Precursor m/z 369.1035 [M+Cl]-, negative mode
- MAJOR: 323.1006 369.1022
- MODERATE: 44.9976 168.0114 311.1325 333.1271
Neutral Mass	334.1351
Formula	C17H22N2O3S
Fragments	333.1271 C17H21N2O3S-, 168.0114 C7H6NO2S-
Smiles	c1ccc(C(O)CNC(=O)Nc2ccc(OCCCC)cc2)s1
Instrument	Orbitrap ID-X
Collision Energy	15% (normalized)
